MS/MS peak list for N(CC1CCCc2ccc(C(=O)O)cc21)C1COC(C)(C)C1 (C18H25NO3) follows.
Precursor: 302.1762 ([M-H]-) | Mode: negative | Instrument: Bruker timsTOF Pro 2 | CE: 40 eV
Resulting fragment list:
70.0301 2
79.0558 6
80.0506 3
95.0512 11
96.0821 35
97.0662 100
108.0825 2
112.0771 2
114.0920 2
131.0860 19
143.0868 10
159.0814 4
173.0607 14
174.0674 19
175.0767 20
184.1128 7
258.1865 43
302.1769 45
